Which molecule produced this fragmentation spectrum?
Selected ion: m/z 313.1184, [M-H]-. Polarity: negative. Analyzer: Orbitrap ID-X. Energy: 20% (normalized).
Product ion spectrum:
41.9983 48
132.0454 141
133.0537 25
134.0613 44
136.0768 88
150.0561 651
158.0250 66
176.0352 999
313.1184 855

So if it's [M-H]-, the molecule itself is 313.1184 + 1.0073 = 314.1257 Da.
Within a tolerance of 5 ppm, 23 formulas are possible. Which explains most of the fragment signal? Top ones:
C11H19N6O3P +0.2 ppm, 100%
C12H19ClN6O2 -0.4 ppm, 97%
C10H15FN8O3 +1.8 ppm, 100%
C17H18N2O4 -3.1 ppm, 100%
Fragment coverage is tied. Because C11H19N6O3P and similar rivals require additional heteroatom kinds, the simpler C17H18N2O4 is chosen (-3.1 ppm; RDBE 10).
My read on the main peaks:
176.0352 C9H6NO3-, loss of C8H11NO
158.0250 C9H4NO2-, loss of C8H13NO2
150.0561 C8H8NO2-, loss of C9H9NO2
136.0768 C8H10NO-, loss of C9H7NO3
134.0613 C8H8NO-, loss of C9H9NO3
132.0454 C8H6NO-, loss of C9H11NO3
41.9983 CNO-, loss of C16H17NO3; cyanate
Annotation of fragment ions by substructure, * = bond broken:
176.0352 *C(=O)Cc1ccc(C(=O)NO)cc1
158.0250 *NC(=O)c1ccc(CC(*)=O)cc1
150.0561 *Cc1ccc(C(=O)NO)cc1
136.0768 *N(CCO)c1ccccc1
Name: HPOB; Formula: C17H18N2O4; SMILES: O=C(NO)c1ccc(CC(=O)N(CCO)c2ccccc2)cc1
